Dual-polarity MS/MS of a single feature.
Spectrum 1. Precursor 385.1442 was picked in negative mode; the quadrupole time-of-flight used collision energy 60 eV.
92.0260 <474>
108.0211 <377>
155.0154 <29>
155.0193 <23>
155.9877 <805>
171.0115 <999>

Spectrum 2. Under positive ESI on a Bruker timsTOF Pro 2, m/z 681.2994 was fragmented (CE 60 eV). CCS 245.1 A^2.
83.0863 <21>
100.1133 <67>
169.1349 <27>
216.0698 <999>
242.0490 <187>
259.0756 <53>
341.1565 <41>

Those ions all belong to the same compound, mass 340.1460 from 385.1442 as [M+HCOO]-, 340.1461 from 681.2994 as [2M+H]+.
formula: C16H24N2O4S
fragments: from the [2M+H]+ precursor, 242.0490 C10H12NO4S+, 216.0698 C9H14NO3S+, 100.1133 C6H14N+
smiles: CS(=O)(=O)c1ccc(OCCNC(=O)NC2CCCCC2)cc1
name: 1-cyclohexyl-3-[2-(4-methanesulfonylphenoxy)ethyl]urea
